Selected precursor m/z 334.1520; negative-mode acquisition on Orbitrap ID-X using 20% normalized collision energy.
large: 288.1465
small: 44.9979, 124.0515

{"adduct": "[M+HCOO]-", "formula": "C14H19N5O2", "smiles": "Cc1cc(=O)[nH]c(NC2CC(Cn3cccn3)CC2O)n1", "name": "rac-2-{[(1R,2R)-2-hydroxy-4-[(1H-pyrazol-1-yl)methyl]cyclopentyl]amino}-6-methylpyrimidin-4-ol"}
